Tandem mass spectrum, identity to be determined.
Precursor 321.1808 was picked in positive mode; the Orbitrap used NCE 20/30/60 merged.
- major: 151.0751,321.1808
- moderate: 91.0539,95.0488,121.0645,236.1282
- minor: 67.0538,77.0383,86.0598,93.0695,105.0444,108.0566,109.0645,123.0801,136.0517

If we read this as [M+H]+, the neutral should be 321.1808 - 1.0073 = 320.1735 Da.
Even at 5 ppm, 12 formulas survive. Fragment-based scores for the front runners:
C17H24N2O4 -0.3 ppm, 100%
C10H24N8O2S -2.4 ppm, 99%
C11H25N6O3P +3.0 ppm, 99%
C10H21FN8O3 +4.6 ppm, 99%
Fragment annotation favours C17H24N2O4, with a -0.3 ppm error and RDBE of 7.
Top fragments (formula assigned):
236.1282 C13H18NO3+, loss of C4H7NO
151.0751 C9H11O2+, loss of C8H14N2O2
121.0645 C8H9O+, loss of C9H16N2O3
95.0488 C6H7O+, loss of C11H18N2O3
91.0539 C7H7+, loss of C10H18N2O4; benzyl/tropylium
86.0598 C4H8NO+, loss of C13H17NO3
Structural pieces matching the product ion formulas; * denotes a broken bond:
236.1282 *C1CN(Cc2cc(OC)cc(OC)c2)CCO1
151.0751 *Cc1cc(OC)cc(OC)c1
86.0598 *C(=O)NC1CC1
The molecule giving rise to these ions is O=C(NC1CC1)C1CN(Cc2cc(OC)cc(OC)c2)CCO1 (C17H24N2O4).
